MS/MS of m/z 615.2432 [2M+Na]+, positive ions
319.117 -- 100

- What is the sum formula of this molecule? C16H16N4O2
- What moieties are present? phenol, alcohol, aniline nitrogen, benzene ring
- Give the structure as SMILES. OCc1cn(-c2ccc(NCc3ccc(O)cc3)cc2)nn1
- MS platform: Bruker timsTOF Pro 2
- Which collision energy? 40 eV
- CCS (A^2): 262.4
